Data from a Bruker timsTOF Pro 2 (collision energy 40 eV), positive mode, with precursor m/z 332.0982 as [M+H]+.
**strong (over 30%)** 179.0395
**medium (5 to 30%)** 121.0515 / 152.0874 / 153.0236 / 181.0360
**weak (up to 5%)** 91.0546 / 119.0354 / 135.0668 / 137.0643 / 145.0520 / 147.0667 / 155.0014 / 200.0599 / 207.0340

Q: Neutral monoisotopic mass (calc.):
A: 331.0903
Q: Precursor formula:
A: C15H15FN5OS+
Q: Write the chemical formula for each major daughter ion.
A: 207.0340 C8H7N4OS+, 181.0360 C9H8FNS+, 152.0874 C9H11FN+, 119.0354 C5H3N4+, 91.0546 C7H7+
Q: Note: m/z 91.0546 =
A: C7H7+
Q: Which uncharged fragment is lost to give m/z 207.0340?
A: C7H8FN
Q: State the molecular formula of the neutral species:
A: C15H14FN5OS
Q: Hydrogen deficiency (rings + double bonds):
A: 11
Q: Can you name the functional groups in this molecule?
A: amide, thioether, benzene ring, imidazole, pyrimidine, aryl fluoride
Q: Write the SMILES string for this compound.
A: C(=O)(Nc1cc(F)ccc1C)C(C)Sc1ncnc2[nH]cnc12
